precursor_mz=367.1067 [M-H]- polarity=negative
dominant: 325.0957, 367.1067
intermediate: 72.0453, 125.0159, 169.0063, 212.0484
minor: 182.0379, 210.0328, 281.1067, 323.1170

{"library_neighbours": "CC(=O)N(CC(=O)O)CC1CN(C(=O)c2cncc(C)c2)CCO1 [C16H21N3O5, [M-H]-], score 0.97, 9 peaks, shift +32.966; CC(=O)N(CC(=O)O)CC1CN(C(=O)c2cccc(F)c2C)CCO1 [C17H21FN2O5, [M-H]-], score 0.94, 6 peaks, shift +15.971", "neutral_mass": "368.1139", "formula": "C17H21ClN2O5", "fragments": "325.0957 C15H18ClN2O4-, 212.0484 C10H11ClNO2-, 125.0159 C7H6Cl-", "neutral_losses": "C2H2O (ketene) to 325.0957", "rdbe": "8", "smiles": "CC(=O)N(CC(=O)O)CC1CN(C(=O)c2ccc(Cl)c(C)c2)CCO1", "name": "2-(N-{[4-(4-chloro-3-methylbenzoyl)morpholin-2-yl]methyl}acetamido)acetic acid", "instrument": "Bruker timsTOF Pro 2", "collision_energy": "stepped 20/40/60 eV", "ccs": "181.5"}
